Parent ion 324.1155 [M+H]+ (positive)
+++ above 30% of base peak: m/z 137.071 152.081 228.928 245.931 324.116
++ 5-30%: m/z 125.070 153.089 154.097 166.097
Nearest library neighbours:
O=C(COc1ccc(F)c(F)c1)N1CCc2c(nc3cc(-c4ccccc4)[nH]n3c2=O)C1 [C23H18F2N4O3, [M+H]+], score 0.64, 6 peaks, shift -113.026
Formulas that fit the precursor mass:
C15H15F2N3O3 (+0.2 ppm), C20H18ClNO (+1.6 ppm), C12H16F3N3O4 (-3.3 ppm), C10H15F6N3O2 (+4.3 ppm); 28 CHNOPSFCl formulas within 5 ppm
Molecular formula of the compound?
C15H15F2N3O3
double_bond_equivalents:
9
Top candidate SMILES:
Cn1[nH]c(=O)c2c1CN(C(=O)COc1cc(F)cc(F)c1)CC2
MS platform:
Orbitrap ID-X
Energy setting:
NCE 30%
